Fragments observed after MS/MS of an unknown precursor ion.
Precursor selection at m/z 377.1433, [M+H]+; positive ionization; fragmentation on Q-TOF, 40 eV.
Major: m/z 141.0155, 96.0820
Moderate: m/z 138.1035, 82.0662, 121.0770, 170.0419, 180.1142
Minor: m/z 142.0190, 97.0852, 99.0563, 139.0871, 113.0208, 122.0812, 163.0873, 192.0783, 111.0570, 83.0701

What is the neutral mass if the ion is [M+H]+? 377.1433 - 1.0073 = 376.1360 Da.
Accurate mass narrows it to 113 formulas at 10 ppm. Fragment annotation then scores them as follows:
C15H19F3N4O4 +0.5 ppm, 98%
C13H24N6O3S2 +2.4 ppm, 98%
C18H18F2N4O3 +3.5 ppm, 98%
Fragment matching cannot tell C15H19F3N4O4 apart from C18H18F2N4O3; the correct formula is C18H18F2N4O3 (+3.5 ppm, RDBE 11).
Which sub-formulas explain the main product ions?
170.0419 C8H6F2NO+, loss of C10H13N3O2
141.0155 C7H3F2O+, loss of C11H16N4O2
96.0820 C6H10N+, loss of C12H9F2N3O3
Possible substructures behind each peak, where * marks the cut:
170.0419 *CNC(=O)c1ccc(F)cc1F
141.0155 *C(=O)c1ccc(F)cc1F
96.0820 *N1CCC2CCC21*
What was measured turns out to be Cc1nnc(C23CCC2CCN3C(=O)CNC(=O)c2ccc(F)cc2F)o1, i.e. C18H18F2N4O3.
